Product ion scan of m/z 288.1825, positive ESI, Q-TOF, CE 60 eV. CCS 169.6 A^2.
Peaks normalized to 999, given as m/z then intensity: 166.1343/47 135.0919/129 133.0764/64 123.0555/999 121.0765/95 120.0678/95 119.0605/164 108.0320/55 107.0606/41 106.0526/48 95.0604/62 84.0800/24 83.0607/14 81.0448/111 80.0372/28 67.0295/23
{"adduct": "[M+H]+", "neutral_mass": "287.1746", "precursor_ion": "C15H22N5O+", "fragments": "135.0919 C8H11N2+, 123.0555 C6H7N2O+, 121.0765 C7H9N2+, 119.0605 C7H7N2+, 81.0448 C4H5N2+", "formula": "C15H21N5O", "rdbe": "8", "groups": "amide, imidazole, pyrazole", "name": "3-ethyl-N-({5H,6H,7H,8H-imidazo[1,2-a]pyridin-6-yl}methyl)-N-methyl-1H-pyrazole-5-carboxamide", "smiles": "CCc1cc(C(=O)N(C)CC2CCc3nccn3C2)[nH]n1"}
